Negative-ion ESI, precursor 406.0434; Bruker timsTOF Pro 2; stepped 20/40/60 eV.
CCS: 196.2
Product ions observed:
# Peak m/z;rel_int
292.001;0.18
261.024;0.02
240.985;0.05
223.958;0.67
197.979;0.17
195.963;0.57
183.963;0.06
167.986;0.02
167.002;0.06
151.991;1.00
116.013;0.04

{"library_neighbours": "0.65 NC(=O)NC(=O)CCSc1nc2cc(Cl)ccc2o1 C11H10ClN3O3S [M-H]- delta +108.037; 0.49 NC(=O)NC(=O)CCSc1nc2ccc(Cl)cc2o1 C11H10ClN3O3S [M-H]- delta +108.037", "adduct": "[M-H]-", "formula": "C18H15ClFN3O3S", "precursor_ion": "C18H14ClFN3O3S-", "fragments": "223.958 C9H3ClNO2S-; 197.979 C8H5ClNOS-; 195.963 C8H3ClNOS-; 183.963 C7H3ClNOS-; 151.991 C7H3ClNO-", "smiles": "NC(=O)CCN(C(=O)CSc1nc2cc(Cl)ccc2o1)c1ccc(F)cc1"}
